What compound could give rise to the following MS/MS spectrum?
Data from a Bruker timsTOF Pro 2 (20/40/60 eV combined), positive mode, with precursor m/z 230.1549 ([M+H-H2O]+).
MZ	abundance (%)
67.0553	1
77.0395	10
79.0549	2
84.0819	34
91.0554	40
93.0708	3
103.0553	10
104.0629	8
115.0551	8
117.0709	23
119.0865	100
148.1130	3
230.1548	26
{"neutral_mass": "247.1572", "fragments": "119.0865 C9H11+; 117.0709 C9H9+; 115.0551 C9H7+; 104.0629 C8H8+; 103.0553 C8H7+; 91.0554 C7H7+; 84.0819 C5H10N+; 77.0395 C6H5+", "diagnostic_ions": "91.0554 = benzyl/tropylium; 77.0395 = phenyl", "formula": "C15H21NO2", "groups": "amide; alcohol; benzene ring", "smiles": "c1cccc(CC)c1CC(=O)NCC(O)C1CC1", "name": "N-(2-cyclopropyl-2-hydroxyethyl)-2-(2-ethylphenyl)acetamide"}
